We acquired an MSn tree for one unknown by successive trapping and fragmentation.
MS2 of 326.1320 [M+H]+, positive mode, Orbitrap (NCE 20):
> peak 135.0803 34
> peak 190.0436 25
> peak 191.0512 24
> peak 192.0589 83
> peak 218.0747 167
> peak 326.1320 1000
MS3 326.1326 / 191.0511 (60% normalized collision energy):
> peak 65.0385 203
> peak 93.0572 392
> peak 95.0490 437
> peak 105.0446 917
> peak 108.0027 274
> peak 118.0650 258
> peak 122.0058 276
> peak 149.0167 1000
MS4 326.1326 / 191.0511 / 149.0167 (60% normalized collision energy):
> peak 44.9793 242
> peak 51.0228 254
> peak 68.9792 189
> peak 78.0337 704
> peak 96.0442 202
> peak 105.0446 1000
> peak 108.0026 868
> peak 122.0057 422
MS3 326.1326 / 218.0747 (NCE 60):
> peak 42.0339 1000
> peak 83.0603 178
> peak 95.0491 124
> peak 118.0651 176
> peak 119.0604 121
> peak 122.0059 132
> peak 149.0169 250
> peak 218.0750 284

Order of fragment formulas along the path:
C18H20N3OS+, minus C9H11O gives C9H9N3S+, minus C2H4N gives C7H5N2S+
C18H20N3OS+, minus C7H8O gives C11H12N3S+
1. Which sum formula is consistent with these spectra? C18H19N3OS
2. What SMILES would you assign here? Cc1ccccc1OCCSc1nnc(C)n1-c1ccccc1
3. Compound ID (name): 2-methylphenyl2-[(5-methyl-4-phenyl-4H-1,2,4-triazol-3-yl)thio]ethylether
